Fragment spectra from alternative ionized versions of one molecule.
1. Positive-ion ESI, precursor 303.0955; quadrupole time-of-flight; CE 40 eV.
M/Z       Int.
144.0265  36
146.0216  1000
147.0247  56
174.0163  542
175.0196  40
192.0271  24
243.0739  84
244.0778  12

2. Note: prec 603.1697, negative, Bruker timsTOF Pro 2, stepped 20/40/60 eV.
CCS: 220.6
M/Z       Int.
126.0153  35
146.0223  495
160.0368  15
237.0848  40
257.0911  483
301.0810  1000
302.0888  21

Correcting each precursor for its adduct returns 302.0882 from 303.0955 as [M+H]+, 302.0885 from 603.1697 as [2M-H]-.
FORMULA	C13H13F3N2O3
FRAGMENTS	from the [M+H]+ precursor, 243.0739 C11H10F3N2O+; 174.0163 C7H3F3NO+; 146.0216 C6H3F3N+
SMILES	O=C(O)CC1CCCN1C(=O)c1ncccc1C(F)(F)F
NAME	2-{1-[3-(trifluoromethyl)pyridine-2-carbonyl]pyrrolidin-2-yl}acetic acid
